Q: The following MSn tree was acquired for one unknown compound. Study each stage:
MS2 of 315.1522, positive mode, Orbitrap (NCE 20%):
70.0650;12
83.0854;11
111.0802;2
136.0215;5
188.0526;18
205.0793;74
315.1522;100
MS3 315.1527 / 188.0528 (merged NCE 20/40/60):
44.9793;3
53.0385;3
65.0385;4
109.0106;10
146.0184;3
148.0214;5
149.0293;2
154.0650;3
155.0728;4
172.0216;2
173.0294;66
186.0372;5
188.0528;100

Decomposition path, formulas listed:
C18H23N2OS+, minus C7H13NO gives C11H10NS+
Adduct: [M+H]+
Formula: C18H22N2OS
Smiles: c1cccc2nc(C3CCCN3C(=O)C3CCCCC3)sc12
